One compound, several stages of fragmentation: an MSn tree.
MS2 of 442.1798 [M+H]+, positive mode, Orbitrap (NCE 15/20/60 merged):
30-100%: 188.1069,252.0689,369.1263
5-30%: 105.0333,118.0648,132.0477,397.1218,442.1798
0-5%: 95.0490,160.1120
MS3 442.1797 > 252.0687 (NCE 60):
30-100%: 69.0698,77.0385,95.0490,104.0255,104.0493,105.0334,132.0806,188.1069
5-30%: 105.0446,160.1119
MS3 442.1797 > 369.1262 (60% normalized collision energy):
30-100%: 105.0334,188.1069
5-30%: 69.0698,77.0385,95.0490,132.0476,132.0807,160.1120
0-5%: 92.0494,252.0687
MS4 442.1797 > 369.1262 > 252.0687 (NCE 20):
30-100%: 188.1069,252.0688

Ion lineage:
C23H28N3O4S+ -(C11H14N2O)-> C12H14NO3S+
C23H28N3O4S+ -(C3H7NO)-> C20H21N2O3S+ -(C8H7N)-> C12H14NO3S+
formula	C23H27N3O4S
smiles	CCNC(=O)C1Cc2ccccc2N1C(=O)c1ccc(S(=O)(=O)N2CCCCC2)cc1
